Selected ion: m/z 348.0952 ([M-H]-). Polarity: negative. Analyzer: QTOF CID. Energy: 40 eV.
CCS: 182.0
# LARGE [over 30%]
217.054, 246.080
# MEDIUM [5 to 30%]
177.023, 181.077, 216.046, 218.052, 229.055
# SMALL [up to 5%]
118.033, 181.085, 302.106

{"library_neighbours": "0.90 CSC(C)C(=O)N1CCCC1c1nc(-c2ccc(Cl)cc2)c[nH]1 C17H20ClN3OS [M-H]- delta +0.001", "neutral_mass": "349.1016", "formula": "C17H20ClN3OS", "fragments": "246.080 C13H13ClN3-, 229.055 C13H10ClN2-, 217.054 C12H10ClN2-", "smiles": "CSC(C)C(=O)N1CCCC1c1nc(-c2ccccc2Cl)c[nH]1"}
